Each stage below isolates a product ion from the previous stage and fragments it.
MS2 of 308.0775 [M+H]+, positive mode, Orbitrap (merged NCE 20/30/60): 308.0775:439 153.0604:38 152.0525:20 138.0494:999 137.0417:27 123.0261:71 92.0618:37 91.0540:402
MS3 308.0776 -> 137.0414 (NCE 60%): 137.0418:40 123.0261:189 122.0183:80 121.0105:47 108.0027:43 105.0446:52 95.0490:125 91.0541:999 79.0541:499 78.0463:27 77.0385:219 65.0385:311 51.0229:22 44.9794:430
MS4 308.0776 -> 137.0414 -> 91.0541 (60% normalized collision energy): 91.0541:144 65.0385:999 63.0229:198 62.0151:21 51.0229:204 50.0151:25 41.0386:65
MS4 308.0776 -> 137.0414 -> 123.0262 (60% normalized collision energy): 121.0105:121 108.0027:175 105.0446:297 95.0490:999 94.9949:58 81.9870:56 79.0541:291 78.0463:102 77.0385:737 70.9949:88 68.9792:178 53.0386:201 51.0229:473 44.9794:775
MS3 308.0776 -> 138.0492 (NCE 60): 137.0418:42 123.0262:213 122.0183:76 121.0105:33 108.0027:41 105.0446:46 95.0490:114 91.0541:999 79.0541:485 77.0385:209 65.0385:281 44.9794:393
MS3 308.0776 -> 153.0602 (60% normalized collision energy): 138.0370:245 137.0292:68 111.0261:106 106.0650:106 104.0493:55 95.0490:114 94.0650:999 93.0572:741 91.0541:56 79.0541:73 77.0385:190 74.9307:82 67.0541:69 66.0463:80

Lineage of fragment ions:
C15H18NO2S2+ -(C7H9NO2S)-> C8H9S+ -(CH2S)-> C7H7+
C15H18NO2S2+ -(C7H9NO2S)-> C8H9S+ -(CH2)-> C7H7S+
C15H18NO2S2+ -(C7H7O2S)-> C8H11NS+
formula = C15H17NO2S2
smiles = Cc1ccc(S(C)=NS(=O)(=O)c2ccc(C)cc2)cc1
